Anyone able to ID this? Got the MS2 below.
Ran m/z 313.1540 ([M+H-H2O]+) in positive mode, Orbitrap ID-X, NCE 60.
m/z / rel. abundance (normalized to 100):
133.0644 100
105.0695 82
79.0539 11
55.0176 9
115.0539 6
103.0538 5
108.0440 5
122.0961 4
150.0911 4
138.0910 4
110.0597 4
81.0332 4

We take [M+H-H2O]+, so the intact neutral weighs 313.1540 + 17.0033 = 330.1573 Da.
23 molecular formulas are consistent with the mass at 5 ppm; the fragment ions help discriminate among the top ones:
C13H23ClN6O2 +0.6 ppm, 100%
C12H23N6O3P +1.1 ppm, 100%
C18H22N2O4 -2.0 ppm, 100%
C11H19FN8O3 +2.6 ppm, 100%
C11H22N8O2S -4.1 ppm, 100%
Coverage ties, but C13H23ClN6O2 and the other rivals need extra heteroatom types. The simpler C18H22N2O4 is right (-2.0 ppm; RDBE 9).
Sub-formulas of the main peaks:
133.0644 C9H9O+, loss of C9H12N2O2
115.0539 C9H7+, loss of C9H14N2O3
105.0695 C8H9+, loss of C10H12N2O3
79.0539 C6H7+, loss of C12H14N2O3
55.0176 C3H3O+, loss of C15H18N2O2
Give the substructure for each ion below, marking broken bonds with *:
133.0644 *CC1(*)CCCc2occc21
79.0539 *c1ccc(*)cc1
Final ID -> CCOc1ccc(NC(=O)NCC2(O)CCCc3occc32)cc1 | C18H22N2O4
A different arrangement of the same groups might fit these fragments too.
